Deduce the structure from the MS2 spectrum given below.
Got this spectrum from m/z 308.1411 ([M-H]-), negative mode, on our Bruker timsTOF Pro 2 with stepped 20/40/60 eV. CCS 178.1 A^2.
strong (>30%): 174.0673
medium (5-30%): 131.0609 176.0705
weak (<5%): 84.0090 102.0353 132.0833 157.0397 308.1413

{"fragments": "176.0705 C10H10NO2-, 174.0673 C9H8N3O-, 131.0609 C8H7N2-, 102.0353 C7H4N-", "formula": "C18H19N3O2", "rdbe": "11", "smiles": "N#Cc1cccc(CNC(=O)NC(CO)Cc2ccccc2)c1"}
